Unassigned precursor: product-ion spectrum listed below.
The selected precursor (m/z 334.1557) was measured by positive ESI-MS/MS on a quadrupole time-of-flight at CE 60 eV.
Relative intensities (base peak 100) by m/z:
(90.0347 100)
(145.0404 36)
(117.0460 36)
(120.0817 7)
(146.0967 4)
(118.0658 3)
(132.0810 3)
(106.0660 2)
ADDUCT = [M+H]+
FORMULA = C20H19N3O2
SMILES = [nH]1nc(C(=O)N2CCCC(C)c3ccccc32)c2ccccc2c1=O
